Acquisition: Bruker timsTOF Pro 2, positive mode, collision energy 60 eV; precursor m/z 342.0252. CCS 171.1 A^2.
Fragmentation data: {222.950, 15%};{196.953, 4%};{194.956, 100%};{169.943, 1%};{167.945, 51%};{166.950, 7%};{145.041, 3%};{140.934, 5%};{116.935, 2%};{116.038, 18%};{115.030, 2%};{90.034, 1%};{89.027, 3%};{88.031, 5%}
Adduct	[M+H]+
Formula	C13H13BrFN3O2
Smiles	N1(C(=O)c2ccc3c(Br)cnn3c2)CCC(F)(CO)C1
